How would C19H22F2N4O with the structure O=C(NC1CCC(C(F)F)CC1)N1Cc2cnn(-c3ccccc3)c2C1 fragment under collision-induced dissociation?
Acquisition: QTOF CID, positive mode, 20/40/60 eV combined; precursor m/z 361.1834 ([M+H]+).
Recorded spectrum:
[361.185,100]; [157.077,60]; [186.103,25]; [130.066,19]; [159.092,11]; [169.077,11]; [117.058,5]; [83.062,3]; [156.069,3]; [103.056,2]; [77.040,2]; [128.050,2].
CCS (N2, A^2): 197.6
